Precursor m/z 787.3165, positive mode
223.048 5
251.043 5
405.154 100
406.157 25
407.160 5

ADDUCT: [2M+Na]+
NEUTRAL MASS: 382.1641
FORMULA: C20H22N4O4
FRAGMENTS: 405.154 C20H22N4NaO4+; 251.043 C12H8N2NaO3+; 223.048 C11H8N2NaO2+
SMILES: O=C(NCC(=O)N1CCCC1C(=O)NC1CC1)c1cnc2ccccc2c1O
INSTRUMENT: Bruker timsTOF Pro 2
COLLISION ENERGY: 60 eV
CCS: 262.0
